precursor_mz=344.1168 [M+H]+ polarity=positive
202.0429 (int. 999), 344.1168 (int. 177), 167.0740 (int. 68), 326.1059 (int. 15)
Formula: C18H18ClN3O2
Which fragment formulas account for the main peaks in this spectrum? 202.0429 C12H9ClN+, 167.0740 C12H9N+
Structure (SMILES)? c1ccc(C(NCCN2C(=O)CCC2=O)c2cccc(Cl)c2)nc1
Instrument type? Bruker timsTOF Pro 2
Energy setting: 20 eV
Collision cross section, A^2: 180.3
